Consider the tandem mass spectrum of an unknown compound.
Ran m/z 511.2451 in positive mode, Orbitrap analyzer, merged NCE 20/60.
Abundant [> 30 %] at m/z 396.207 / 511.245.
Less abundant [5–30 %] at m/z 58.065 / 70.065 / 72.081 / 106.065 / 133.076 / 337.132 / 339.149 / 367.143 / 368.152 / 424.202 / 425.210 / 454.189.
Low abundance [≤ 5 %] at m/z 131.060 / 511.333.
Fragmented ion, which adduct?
[M+H]+
neutral_monoisotopic_mass:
510.2379
Calculated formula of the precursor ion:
C29H31N6O3+
Annotation, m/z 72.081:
C4H10N+
Loss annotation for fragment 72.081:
C25H21N5O3
Empirical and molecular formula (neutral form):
C29H30N6O3
Inferred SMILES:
CN1CCN(c2ccc3nc(-c4ccc5nc(-c6cccc(OCCCC(=O)O)c6)[nH]c5c4)[nH]c3c2)CC1
